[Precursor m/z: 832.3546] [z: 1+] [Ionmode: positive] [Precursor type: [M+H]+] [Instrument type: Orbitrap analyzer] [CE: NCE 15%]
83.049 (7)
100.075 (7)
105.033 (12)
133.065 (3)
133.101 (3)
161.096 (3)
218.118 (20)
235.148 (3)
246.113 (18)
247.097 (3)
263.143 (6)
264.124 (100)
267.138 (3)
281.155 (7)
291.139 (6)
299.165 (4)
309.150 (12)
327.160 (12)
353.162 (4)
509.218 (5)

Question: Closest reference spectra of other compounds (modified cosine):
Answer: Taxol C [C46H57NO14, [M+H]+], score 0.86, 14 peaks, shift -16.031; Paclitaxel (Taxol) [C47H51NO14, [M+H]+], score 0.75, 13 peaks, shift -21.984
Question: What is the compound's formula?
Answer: C45H53NO14
Question: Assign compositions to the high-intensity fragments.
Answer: 327.160 C20H23O4+; 309.150 C20H21O3+; 264.124 C14H18NO4+; 246.113 C14H16NO3+; 218.118 C13H16NO2+; 105.033 C7H5O+; 100.075 C5H10NO+; 83.049 C5H7O+
Question: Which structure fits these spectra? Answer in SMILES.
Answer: CC=C(C)C(=O)NC(c1ccccc1)C(O)C(=O)OC1CC2(O)C(OC(=O)c3ccccc3)C3C4(OC(C)=O)COC4CC(O)C3(C)C(=O)C(OC(C)=O)C(=C1C)C2(C)C
Question: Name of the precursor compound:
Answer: Cephalomannine
Question: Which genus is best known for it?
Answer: Taxus
